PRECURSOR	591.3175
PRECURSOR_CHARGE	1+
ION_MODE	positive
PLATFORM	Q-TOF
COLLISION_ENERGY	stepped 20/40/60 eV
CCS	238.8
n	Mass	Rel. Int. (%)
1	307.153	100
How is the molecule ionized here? [2M+Na]+
What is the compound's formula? C16H20N4O
Fragment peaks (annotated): 307.153 C16H20N4NaO+
